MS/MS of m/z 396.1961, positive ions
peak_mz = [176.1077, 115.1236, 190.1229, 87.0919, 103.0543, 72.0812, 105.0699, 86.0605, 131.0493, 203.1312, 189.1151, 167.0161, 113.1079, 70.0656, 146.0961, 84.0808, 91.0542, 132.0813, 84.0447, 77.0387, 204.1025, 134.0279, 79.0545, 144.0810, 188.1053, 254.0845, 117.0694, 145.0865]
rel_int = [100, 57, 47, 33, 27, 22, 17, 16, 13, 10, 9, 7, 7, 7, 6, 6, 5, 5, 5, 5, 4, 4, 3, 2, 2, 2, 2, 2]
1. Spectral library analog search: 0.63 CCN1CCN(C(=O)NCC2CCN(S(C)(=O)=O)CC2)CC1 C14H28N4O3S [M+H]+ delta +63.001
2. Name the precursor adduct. [M+H]+
3. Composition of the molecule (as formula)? C19H29N3O4S
4. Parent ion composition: C19H30N3O4S+
5. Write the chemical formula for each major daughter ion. 190.1229 C12H16NO+, 176.1077 C11H14NO+, 115.1236 C6H15N2+, 105.0699 C8H9+, 103.0543 C8H7+, 87.0919 C4H11N2+, 86.0605 C4H8NO+, 72.0812 C4H10N+
6. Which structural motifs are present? amide; tertiary amine; sulfonamide; benzene ring; morpholine
7. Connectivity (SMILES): CN1CCCN(C(=O)CCc2ccc(S(=O)(=O)N3CCOCC3)cc2)CC1
8. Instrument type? Bruker timsTOF Pro 2
9. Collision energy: 60 eV
10. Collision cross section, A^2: 187.2
